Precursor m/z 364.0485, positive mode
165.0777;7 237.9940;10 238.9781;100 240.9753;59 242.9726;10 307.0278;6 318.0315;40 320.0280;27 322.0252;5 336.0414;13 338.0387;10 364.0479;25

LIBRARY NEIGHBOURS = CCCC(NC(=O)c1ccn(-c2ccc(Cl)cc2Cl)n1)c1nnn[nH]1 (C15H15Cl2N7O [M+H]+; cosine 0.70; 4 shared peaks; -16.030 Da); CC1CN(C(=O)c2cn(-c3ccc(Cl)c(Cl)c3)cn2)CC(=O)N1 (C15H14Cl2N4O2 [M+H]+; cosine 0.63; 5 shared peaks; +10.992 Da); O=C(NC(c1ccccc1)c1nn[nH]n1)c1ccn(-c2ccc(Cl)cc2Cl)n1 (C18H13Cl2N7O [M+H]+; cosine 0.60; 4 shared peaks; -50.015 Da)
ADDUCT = [M+H]+
FORMULA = C14H11Cl2N7O
SMILES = O=C(NC1(c2nnn[nH]2)CC1)c1ccn(-c2ccc(Cl)cc2Cl)n1
NAME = 1-(2,4-dichlorophenyl)-N-[1-(1H-1,2,3,4-tetrazol-5-yl)cyclopropyl]-1H-pyrazole-3-carboxamide
INSTRUMENT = Bruker timsTOF Pro 2
COLLISION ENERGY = 20 eV
CCS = 185.0
